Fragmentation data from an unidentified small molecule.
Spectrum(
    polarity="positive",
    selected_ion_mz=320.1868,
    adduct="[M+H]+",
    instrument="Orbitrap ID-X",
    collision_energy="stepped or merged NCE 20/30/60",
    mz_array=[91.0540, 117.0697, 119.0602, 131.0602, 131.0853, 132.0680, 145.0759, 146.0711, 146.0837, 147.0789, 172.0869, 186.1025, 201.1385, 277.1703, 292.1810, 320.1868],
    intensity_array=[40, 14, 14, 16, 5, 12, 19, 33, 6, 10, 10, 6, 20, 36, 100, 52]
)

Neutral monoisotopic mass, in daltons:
319.1797
Assign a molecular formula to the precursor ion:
C19H22N5+
Can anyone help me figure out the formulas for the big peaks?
131.0853 C10H11+, 117.0697 C9H9+, 91.0540 C7H7+
Q: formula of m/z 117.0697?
C9H9+
Which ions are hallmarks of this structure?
91.0540 = benzyl/tropylium
Which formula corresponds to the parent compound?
C19H21N5
Calculate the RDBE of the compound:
12
Substructure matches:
aniline nitrogen; benzene ring; piperidine
Structure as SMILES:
c1ccc(CC2CCN(c3nnnn3-c3ccccc3)CC2)cc1
So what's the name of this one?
4-benzyl-1-(1-phenyltetrazol-5-yl)piperidine
